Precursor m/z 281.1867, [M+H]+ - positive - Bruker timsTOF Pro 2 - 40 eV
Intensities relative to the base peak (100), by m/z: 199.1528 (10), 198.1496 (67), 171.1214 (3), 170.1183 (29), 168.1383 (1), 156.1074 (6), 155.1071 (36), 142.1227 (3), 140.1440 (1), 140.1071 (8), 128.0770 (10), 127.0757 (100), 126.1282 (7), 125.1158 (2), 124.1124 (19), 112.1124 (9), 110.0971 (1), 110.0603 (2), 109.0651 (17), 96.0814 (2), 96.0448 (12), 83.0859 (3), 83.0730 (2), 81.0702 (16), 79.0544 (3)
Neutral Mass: 280.1787
Fragments: 198.1496 C11H20NO2+; 170.1183 C9H16NO2+; 155.1071 C9H15O2+; 127.0757 C7H11O2+; 124.1124 C8H14N+; 109.0651 C7H9O+; 96.0448 C5H6NO+; 81.0702 C6H9+
Formula: C15H24N2O3
Rdbe: 5
Smiles: CCOC(=O)C1(C(C)C)CCN(Cc2ncc(C)o2)C1
